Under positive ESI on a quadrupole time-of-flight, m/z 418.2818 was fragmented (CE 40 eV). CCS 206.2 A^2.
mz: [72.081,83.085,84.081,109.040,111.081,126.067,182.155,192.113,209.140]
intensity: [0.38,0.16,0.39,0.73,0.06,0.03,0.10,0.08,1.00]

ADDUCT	[M+H]+
FORMULA	C22H35N5O3
SMILES	CC(C)C(NC(=O)C1CCCCC1)C(=O)N1CCC(NC(=O)c2cnn(C)c2)CC1
